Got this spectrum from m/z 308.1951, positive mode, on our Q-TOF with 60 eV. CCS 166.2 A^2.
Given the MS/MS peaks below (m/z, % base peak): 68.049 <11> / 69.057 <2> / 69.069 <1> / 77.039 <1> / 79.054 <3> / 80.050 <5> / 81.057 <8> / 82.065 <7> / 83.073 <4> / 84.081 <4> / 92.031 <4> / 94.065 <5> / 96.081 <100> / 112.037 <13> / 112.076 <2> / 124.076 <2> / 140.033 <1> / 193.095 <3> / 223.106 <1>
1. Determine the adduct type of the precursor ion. [M+H]+
2. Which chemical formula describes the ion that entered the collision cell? C14H25F3N3O+
3. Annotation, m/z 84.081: C5H10N+
4. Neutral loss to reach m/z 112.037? C11H20N2O
5. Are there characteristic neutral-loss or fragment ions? 84.081 = tetrahydropyridinium (piperidine type)
6. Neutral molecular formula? C14H24F3N3O
7. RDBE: 3
8. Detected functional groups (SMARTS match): amide; tertiary amine; piperidine; trifluoromethyl
9. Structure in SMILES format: C(=O)(CN1CCCC(N2CCCCC2)C1)NCC(F)(F)F
